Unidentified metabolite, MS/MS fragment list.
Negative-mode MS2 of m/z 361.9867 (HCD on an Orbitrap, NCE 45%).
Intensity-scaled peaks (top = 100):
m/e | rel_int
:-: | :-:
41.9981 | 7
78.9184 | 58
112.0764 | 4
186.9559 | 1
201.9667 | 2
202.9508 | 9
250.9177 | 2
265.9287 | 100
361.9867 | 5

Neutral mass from [M-H]-: 361.9867 + 1.0073 = 362.9940 Da.
The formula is C13H15BrFNO3S (-0.1 ppm, RDBE 6).
With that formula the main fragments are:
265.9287 C7H6BrFNO2S-, loss of C6H8O
112.0764 C6H10NO-, loss of C7H4BrFO2S
78.9184 Br-, loss of C13H14FNO3S; bromide
41.9981 CNO-, loss of C12H14BrFO2S; cyanate
Matched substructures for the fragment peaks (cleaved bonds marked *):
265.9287 *NS(=O)(=O)c1cc(C)c(F)c(Br)c1
112.0764 *NC(=O)C1CC1(C)C
Annotation: Cc1cc(S(=O)(=O)NC(=O)C2CC2(C)C)cc(Br)c1F, C13H15BrFNO3S
Stereo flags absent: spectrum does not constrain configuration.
